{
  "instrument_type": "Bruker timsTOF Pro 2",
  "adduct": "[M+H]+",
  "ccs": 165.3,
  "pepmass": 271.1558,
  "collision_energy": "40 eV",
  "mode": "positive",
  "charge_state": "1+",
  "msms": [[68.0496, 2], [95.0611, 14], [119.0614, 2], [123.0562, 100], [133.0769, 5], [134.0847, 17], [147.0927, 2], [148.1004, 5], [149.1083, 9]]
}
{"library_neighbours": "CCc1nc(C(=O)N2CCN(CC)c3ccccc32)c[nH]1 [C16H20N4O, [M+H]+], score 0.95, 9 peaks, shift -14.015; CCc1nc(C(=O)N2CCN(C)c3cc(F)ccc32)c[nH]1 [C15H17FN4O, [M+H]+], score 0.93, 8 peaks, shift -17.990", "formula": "C15H18N4O", "rdbe": "9", "smiles": "CCc1nc(C(=O)N2CCN(C)c3ccccc32)c[nH]1"}
